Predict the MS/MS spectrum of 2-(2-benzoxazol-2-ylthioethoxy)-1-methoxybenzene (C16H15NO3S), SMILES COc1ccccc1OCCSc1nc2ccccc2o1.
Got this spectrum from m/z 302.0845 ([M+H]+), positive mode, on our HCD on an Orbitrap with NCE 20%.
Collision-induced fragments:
FAINT | 62.0182 [C2H6S+] / 123.0439 [C7H7O2+]
MODERATE | 302.0849 [C16H16NO3S+] / 151.0753 [C9H11O2+] / 150.0008 [C7H4NOS+]
INTENSE | 178.0321 [C9H8NOS+]
